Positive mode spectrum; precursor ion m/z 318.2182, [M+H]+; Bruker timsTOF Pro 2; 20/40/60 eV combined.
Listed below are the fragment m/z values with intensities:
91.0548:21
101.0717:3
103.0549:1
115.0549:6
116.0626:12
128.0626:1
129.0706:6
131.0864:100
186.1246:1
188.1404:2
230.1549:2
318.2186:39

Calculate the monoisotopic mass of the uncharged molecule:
317.2103
Precursor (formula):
C18H28N3O2+
Peak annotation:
131.0864 C10H11+; 116.0626 C9H8+; 91.0548 C7H7+
Looking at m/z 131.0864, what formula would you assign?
C10H11+
Anyone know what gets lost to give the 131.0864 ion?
C8H17N3O2
Diagnostic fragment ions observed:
91.0548 = benzyl/tropylium
Formula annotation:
C18H27N3O2
Rings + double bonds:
7
Structural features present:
amide; tertiary amine; benzene ring; morpholine
Proper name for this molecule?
2-[({4-[(2,3-dihydro-1H-inden-5-yl)methyl]morpholin-2-yl}methyl)(methyl)amino]acetamide
Connectivity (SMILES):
CN(CC(N)=O)CC1CN(Cc2ccc3c(c2)CCC3)CCO1
